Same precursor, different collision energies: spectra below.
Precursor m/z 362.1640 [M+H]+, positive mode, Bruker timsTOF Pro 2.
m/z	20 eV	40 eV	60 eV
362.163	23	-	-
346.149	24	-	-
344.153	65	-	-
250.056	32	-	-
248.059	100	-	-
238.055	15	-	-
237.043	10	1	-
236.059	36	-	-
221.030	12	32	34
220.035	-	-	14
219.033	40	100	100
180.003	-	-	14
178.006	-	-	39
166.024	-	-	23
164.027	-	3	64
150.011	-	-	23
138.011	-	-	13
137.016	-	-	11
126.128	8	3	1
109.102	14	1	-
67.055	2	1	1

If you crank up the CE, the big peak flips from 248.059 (C12H11ClN3O+) to 219.033 (C11H8ClN2O+).
- Identify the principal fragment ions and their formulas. 344.153 C19H23ClN3O+; 248.059 C12H11ClN3O+; 236.059 C11H11ClN3O+; 219.033 C11H8ClN2O+; 109.102 C8H13+
- State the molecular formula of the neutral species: C19H24ClN3O2
- Resolved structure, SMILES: CCCC1(O)CCN(C(=O)c2nc(-c3cccc(Cl)c3)[nH]c2C)CC1
